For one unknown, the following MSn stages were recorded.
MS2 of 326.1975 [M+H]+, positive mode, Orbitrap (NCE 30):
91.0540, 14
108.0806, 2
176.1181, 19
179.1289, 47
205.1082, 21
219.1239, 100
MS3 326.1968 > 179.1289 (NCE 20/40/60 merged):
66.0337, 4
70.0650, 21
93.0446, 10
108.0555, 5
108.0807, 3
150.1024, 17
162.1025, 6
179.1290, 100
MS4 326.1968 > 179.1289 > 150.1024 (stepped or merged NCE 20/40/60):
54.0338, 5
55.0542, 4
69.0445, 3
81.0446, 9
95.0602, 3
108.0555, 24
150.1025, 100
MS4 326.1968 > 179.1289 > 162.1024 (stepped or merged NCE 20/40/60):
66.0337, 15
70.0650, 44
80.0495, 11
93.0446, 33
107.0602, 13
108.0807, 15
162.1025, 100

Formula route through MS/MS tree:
C18H24N5O+ -(C9H9NO)-> C9H15N4+ -(CH3N)-> C8H12N3+
C18H24N5O+ -(C9H9NO)-> C9H15N4+ -(H3N)-> C9H12N3+
Question: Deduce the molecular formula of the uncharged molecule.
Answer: C18H23N5O
Question: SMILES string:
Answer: O=C(NCc1ccccc1)NCC1CCN(c2ncccn2)CC1
